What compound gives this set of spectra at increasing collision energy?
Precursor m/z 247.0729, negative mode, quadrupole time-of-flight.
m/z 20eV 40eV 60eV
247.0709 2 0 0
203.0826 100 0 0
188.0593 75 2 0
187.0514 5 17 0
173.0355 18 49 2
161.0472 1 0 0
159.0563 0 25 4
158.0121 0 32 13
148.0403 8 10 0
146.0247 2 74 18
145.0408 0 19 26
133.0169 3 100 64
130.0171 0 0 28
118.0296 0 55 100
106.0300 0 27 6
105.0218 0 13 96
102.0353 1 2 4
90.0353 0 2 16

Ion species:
[M-H]-
Molecular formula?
C12H12N2O4
Connectivity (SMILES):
COc1ccc(-c2cc(C(=O)O)[nH]n2)cc1OC
